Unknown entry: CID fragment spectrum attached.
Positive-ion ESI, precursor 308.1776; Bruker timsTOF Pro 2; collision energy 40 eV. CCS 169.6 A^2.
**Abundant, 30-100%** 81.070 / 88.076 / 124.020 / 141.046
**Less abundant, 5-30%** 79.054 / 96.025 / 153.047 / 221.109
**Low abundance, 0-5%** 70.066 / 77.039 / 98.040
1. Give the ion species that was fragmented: [M+H]+
2. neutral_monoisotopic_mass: 307.1696
3. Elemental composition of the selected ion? C16H23FN3O2+
4. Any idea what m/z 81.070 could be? C6H9+
5. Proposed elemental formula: C16H22FN3O2
6. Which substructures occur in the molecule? amide; tertiary amine; pyridine; morpholine; aryl fluoride
7. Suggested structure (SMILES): O=C(NCC1(N2CCOCC2)CCCC1)c1ccncc1F
